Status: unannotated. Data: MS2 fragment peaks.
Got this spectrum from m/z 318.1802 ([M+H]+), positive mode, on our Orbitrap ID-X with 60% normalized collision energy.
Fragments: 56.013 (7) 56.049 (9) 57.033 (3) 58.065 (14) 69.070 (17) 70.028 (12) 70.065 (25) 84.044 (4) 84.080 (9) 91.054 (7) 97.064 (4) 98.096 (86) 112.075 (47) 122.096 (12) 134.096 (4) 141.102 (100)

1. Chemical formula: C17H23N3O3
2. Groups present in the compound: amide; imide; urea; benzene ring
3. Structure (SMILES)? C(C)C1(CC)NC(=O)N(CC(=O)Nc2cc(C)cc(C)c2)C1=O
